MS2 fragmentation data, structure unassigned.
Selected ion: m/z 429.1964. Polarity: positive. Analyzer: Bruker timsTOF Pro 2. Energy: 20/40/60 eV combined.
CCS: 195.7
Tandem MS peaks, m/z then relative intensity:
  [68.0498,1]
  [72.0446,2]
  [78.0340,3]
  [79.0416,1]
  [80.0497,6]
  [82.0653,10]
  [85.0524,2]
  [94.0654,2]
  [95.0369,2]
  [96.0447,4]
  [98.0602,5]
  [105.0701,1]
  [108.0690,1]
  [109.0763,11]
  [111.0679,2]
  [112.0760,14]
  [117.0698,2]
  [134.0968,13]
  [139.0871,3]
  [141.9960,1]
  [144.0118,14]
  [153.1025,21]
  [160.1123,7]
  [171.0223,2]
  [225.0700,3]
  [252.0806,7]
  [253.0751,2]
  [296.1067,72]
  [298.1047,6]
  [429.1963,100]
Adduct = [M+H]+
Precursor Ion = C22H29N4O3S+
Fragments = 153.1025 C8H13N2O+; 144.0118 C5H6NO2S+; 134.0968 C9H12N+; 112.0760 C6H10NO+; 109.0763 C6H9N2+
Formula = C22H28N4O3S
Rdbe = 11
Groups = amide, tertiary amine, sulfonamide, benzene ring, pyridine, piperidine
Smiles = O=C(NCCN1CCc2ccccc2C1)C1CCN(S(=O)(=O)c2cccnc2)CC1
Name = 1-(pyridine-3-sulfonyl)-N-[2-(1,2,3,4-tetrahydroisoquinolin-2-yl)ethyl]piperidine-4-carboxamide
